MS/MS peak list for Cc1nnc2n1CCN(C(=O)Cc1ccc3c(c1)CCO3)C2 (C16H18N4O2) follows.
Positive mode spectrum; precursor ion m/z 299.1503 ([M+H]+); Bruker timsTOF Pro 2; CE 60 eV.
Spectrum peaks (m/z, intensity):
strong (>30%): 133.0656 [C9H9O+] 105.0703 [C8H9+]
medium (5-30%): 79.0546 [C6H7+] 77.0390 [C6H5+] 103.0547 [C8H7+] 96.0562 [C4H6N3+] 115.0545 [C9H7+]
weak (<5%): 84.0560 [C3H6N3+] 110.0716 [C5H8N3+]
